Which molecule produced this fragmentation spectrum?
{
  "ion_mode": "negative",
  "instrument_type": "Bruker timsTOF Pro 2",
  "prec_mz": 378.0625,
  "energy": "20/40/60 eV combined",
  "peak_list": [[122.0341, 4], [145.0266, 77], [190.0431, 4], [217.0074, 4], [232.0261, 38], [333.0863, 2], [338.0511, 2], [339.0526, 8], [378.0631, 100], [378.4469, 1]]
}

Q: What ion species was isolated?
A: [M-H]-
Q: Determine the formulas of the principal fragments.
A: 232.0261 C11H7ClN3O-; 145.0266 C7H4F3-; 122.0341 C5H4N3O-
Q: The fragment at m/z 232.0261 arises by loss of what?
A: C7H5F3
Q: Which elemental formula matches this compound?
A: C18H13ClF3N3O
Q: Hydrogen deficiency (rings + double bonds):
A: 12
Q: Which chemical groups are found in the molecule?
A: amide; benzene ring; pyrazole; trifluoromethyl; aryl chloride
Q: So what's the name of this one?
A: N-[1-(4-chlorophenyl)-5-methyl-1H-pyrazol-3-yl]-2-(trifluoromethyl)benzamide
Q: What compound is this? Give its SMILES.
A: Cc1cc(NC(=O)c2ccccc2C(F)(F)F)nn1-c1ccc(Cl)cc1
